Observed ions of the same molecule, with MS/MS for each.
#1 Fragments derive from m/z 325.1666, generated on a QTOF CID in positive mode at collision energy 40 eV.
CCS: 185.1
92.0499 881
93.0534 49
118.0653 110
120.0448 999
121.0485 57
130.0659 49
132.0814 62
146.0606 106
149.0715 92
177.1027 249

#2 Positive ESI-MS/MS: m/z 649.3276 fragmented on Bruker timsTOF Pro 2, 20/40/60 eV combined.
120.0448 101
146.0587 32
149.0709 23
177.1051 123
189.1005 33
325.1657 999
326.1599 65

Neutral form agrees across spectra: 324.1593 from 325.1666 as [M+H]+, 324.1602 from 649.3276 as [2M+H]+.
{"formula": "C18H20N4O2", "fragments": "from the [M+H]+ precursor, 177.1027 C10H13N2O+, 146.0606 C9H8NO+, 120.0448 C7H6NO+, 118.0653 C8H8N+, 92.0499 C6H6N+", "smiles": "Cc1cncc(C(=O)NCC2CC(=O)N(C)C2c2cccnc2)c1"}
